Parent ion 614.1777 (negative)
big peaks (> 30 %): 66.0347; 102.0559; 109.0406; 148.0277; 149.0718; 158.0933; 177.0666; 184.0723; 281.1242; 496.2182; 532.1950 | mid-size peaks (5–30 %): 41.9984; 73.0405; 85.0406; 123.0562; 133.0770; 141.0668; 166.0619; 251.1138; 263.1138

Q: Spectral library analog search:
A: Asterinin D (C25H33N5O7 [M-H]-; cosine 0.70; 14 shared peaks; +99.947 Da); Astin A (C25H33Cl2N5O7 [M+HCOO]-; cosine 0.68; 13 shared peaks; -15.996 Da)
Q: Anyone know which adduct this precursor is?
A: [M+HCOO]-
Q: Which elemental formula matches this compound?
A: C25H33Cl2N5O6
Q: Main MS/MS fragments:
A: 532.1950 C25H31ClN5O6-; 496.2182 C25H30N5O6-; 41.9984 CNO-
Q: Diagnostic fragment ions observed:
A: 41.9984 = cyanate
Q: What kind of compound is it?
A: Organic acids and derivatives > Peptidomimetics > Hybrid peptides
Q: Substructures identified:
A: lactam; alcohol; benzene ring; pyrrolidine
Q: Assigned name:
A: actinc
Q: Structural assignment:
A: CCC1NC(=O)C2C(Cl)C(Cl)CN2C(=O)C(CC)NC(=O)CC(c2ccccc2)NC(=O)C(CO)NC1=O
Q: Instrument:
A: Orbitrap ID-X, MSn scans merged into one pseudo-MS2
Q: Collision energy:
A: merged NCE 15/20/40/60
